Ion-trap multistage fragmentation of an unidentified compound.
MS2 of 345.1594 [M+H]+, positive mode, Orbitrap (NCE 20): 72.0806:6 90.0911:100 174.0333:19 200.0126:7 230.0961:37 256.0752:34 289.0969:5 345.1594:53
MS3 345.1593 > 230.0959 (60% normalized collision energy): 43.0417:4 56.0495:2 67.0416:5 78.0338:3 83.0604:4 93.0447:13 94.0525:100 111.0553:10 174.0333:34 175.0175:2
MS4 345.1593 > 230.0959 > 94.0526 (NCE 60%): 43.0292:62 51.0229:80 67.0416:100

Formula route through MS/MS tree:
C14H25N4O4S+ -(C5H9NO2)-> C9H16N3O2S+ -(C4H10NO2S)-> C5H6N2+
Q: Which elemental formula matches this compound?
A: C14H24N4O4S
Q: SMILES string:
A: CCC(CO)NC(=O)Nc1ccc(S(=O)(=O)NC(C)(C)C)cn1
Q: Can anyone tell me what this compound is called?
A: 1-[5-(tert-butylsulfamoyl)pyridin-2-yl]-3-[(2R)-1-hydroxybutan-2-yl]urea
